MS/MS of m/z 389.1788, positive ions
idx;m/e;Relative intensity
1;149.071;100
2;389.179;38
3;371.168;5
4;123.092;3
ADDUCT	[M+H]+
NEUTRAL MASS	388.1711
CANDIDATE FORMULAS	C20H22F2N4O2 (+1.1 ppm), C13H19F3N10O (+5.1 ppm), C18H21F5N4 (+7.4 ppm); 99 CHNOPSFCl formulas within 10 ppm
FORMULA	C20H22F2N4O2
FRAGMENTS	371.168 C20H21F2N4O+; 149.071 C8H9N2O+
SMILES	O=C(NC1CCCN(Cc2ccc(F)cc2F)C1=O)c1cnn2c1CCCC2
INSTRUMENT	Bruker timsTOF Pro 2
COLLISION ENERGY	20 eV
CCS	194.9
